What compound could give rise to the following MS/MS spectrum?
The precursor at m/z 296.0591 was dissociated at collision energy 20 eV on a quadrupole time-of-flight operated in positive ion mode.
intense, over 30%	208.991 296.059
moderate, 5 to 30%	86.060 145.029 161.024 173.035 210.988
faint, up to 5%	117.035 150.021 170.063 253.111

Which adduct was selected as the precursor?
[M+H]+
Identify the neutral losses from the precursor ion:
C4H9NO (morpholine) to 208.991
Based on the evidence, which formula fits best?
C13H13NO5S
Tentative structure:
S(=O)(=O)(c1ccc2oc(=O)ccc2c1)N1CCOCC1
